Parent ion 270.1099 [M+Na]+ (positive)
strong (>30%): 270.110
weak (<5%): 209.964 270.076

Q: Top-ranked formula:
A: C14H17NO3
Q: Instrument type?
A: Orbitrap ID-X
Q: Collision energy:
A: NCE 20
